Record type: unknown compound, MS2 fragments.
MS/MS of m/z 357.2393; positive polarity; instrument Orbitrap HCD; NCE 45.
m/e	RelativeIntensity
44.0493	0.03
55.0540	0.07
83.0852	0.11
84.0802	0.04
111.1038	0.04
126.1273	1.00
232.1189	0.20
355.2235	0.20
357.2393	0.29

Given [M+H]+, one obtains M = 357.2393 - 1.0073 = 356.2320 Da.
13 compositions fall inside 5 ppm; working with C19H28N6O (-1.2 ppm; RDBE 9).
Breaking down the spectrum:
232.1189 C11H14N5O+, loss of C8H15N
126.1273 C8H16N+, loss of C11H13N5O
111.1038 C7H13N+, loss of C12H16N5O
84.0802 C5H10N+, loss of C14H19N5O; tetrahydropyridinium (piperidine type)
83.0852 C6H11+, loss of C13H18N6O
55.0540 C4H7+, loss of C15H22N6O
44.0493 C2H6N+, loss of C17H23N5O
Parts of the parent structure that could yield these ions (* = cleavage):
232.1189 *c1nc(N)nc(Nc2ccc(OCC)cc2)n1
126.1273 *CN1CC(C)CC(C)C1
111.1038 *N1CC(C)CC(C)C1
On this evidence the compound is 6-[(3,5-dimethylpiperidin-1-yl)methyl]-N-(4-ethoxyphenyl)-1,3,5-triazine-2,4-diamine (C19H28N6O), SMILES CCOc1ccc(Nc2nc(N)nc(CN3CC(C)CC(C)C3)n2)cc1.
